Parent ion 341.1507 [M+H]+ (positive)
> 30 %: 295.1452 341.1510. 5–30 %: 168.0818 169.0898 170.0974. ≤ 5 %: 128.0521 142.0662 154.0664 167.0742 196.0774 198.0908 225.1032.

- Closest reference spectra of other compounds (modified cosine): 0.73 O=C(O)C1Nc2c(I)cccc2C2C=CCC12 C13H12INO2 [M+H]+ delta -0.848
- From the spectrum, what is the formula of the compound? C19H20N2O4
- Assign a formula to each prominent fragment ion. 295.1452 C18H19N2O2+, 170.0974 C12H12N+, 169.0898 C12H11N+, 168.0818 C12H10N+
- Neutral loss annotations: CH2O2 (formic acid (or H2O + CO)) to 295.1452
- Propose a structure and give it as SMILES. O=C(c1cc(C2CC2)nc2ccccc12)N1CCCC(O)(C(=O)O)C1
- Proposed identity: 1-(2-cyclopropylquinoline-4-carbonyl)-3-hydroxypiperidine-3-carboxylic acid
- Instrument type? Bruker timsTOF Pro 2
- Energy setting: stepped 20/40/60 eV
